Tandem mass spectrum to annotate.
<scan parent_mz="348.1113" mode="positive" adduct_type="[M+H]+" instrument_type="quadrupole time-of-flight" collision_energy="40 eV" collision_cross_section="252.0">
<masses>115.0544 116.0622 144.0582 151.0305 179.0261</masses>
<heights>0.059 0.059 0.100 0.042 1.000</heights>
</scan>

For [M+H]+ the neutral molecule weighs 348.1113 - 1.0073 = 347.1040.
Mass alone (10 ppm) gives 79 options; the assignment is C17H18ClN3O3, error +1.0 ppm, RDBE 10.
Annotated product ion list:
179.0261 C10H8ClO+, loss of C7H11N3O2
151.0305 C9H8Cl+, loss of C8H11N3O3
116.0622 C9H8+, loss of C8H11ClN3O3
115.0544 C9H7+, loss of C8H12ClN3O3
In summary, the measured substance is Cc1nnc(C2CC(O)CN2CC2=Cc3cc(Cl)ccc3OC2)o1, of composition C17H18ClN3O3.
